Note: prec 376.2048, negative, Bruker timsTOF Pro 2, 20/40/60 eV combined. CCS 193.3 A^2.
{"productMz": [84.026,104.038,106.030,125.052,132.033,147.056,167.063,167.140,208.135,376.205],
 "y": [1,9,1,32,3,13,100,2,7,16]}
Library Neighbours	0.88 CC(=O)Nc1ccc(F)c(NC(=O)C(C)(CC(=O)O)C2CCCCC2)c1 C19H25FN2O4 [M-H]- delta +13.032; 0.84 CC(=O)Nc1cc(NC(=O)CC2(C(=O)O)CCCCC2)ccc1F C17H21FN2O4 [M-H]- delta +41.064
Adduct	[M-H]-
Formula	C20H28FN3O3
Fragments	208.135 C12H18NO2-, 167.063 C8H8FN2O-, 147.056 C8H7N2O-, 125.052 C6H6FN2-, 104.038 C6H4N2-
Rdbe	8
Groups	amide, benzene ring, aryl fluoride
Smiles	CC(=O)Nc1cc(NC(=O)C2(CC(=O)NC(C)(C)C)CCCC2)ccc1F
